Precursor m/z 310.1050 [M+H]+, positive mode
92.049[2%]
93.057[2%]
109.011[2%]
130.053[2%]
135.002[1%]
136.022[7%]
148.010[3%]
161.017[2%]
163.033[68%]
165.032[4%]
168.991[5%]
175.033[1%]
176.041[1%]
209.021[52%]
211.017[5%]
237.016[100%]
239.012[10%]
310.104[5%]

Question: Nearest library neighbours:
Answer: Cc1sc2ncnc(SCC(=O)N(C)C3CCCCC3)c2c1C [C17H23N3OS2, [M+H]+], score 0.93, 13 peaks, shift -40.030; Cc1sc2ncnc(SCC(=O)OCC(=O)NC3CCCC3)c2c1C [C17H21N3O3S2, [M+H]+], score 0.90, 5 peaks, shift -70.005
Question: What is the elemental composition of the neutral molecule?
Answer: C14H19N3OS2
Question: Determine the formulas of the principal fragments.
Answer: 237.016 C10H9N2OS2+; 209.021 C9H9N2S2+; 163.033 C8H7N2S+
Question: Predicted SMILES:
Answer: Cc1sc2ncnc(SCC(=O)NC(C)(C)C)c2c1C
Question: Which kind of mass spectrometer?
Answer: Bruker timsTOF Pro 2
Question: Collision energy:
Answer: stepped 20/40/60 eV
Question: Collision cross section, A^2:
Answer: 174.1
